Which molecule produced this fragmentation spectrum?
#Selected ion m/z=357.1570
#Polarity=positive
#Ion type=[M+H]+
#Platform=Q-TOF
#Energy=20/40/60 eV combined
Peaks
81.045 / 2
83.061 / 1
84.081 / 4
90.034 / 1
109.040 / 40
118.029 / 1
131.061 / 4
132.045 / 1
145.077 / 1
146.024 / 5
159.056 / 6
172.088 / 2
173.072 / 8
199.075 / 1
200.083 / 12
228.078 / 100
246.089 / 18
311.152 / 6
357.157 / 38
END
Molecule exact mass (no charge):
356.1485
Formula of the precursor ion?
C18H21N4O4+
Base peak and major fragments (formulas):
311.152 C17H19N4O2+; 228.078 C12H10N3O2+; 200.083 C11H10N3O+; 173.072 C10H9N2O+; 159.056 C9H7N2O+; 146.024 C8H4NO2+; 131.061 C8H7N2+; 109.040 C5H5N2O+
Which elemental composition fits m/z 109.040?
C5H5N2O+
Which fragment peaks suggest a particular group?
84.081 = tetrahydropyridinium (piperidine type)
Neutral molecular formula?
C18H20N4O4
double_bond_equivalents:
11
Propose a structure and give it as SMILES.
Cn1cncc1C(=O)Nc1cccc(C(=O)N2CCCCC2C(=O)O)c1
